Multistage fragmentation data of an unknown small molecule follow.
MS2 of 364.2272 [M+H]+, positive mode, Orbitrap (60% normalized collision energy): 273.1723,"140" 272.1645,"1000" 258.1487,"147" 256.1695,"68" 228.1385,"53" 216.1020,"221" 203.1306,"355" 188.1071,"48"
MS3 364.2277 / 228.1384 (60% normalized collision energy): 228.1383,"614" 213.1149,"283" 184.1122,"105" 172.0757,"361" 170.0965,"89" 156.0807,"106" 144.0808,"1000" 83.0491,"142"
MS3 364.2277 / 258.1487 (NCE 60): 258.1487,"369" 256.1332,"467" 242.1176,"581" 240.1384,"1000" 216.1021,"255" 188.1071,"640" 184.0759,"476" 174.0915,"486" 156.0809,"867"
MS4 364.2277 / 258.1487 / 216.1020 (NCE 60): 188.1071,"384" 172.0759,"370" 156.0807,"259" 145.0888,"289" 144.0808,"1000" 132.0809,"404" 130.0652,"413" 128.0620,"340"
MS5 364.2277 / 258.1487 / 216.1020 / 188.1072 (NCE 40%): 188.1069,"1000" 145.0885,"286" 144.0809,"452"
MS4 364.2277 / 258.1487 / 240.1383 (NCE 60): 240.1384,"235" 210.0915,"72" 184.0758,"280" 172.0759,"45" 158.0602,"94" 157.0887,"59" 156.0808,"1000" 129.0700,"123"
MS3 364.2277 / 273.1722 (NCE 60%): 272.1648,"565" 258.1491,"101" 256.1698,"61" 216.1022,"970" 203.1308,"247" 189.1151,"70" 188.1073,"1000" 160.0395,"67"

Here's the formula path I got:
C24H30NO2+, minus C9H12O gives C15H18NO+
C24H30NO2+, minus C8H10 gives C16H20NO2+, minus C3H6 gives C13H14NO2+, minus CO gives C12H14NO+
C24H30NO2+, minus C8H10 gives C16H20NO2+, minus H2O gives C16H18NO+
C24H30NO2+, minus C7H7 gives C17H23NO2+
Molecular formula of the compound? C24H29NO2
Predicted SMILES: N1C2=C(C(=O)CC(C)(C)C2)C(Cc2ccccc2)C2=C1CC(C)(C)CC2=O
